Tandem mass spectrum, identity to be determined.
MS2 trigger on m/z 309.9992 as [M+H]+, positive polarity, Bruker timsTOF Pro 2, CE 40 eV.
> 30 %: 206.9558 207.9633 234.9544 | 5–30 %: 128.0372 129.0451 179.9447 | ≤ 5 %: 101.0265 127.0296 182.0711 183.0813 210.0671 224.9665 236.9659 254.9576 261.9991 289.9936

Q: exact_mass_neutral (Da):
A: 308.9913
Q: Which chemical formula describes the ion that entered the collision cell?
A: C12H10BrFN3O+
Q: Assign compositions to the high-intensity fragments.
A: 207.9633 C8H5BrN2+; 129.0451 C8H5N2+; 128.0372 C8H4N2+
Q: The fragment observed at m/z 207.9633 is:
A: C8H5BrN2+
Q: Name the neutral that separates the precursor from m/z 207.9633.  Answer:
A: C4H5FNO
Q: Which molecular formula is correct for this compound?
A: C12H9BrFN3O
Q: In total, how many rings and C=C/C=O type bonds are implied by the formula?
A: 9
Q: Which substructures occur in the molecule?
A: amide, benzene ring, aryl bromide
Q: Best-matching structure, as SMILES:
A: FC1CC1NC(=O)c1cc(Br)c2nccnc2c1
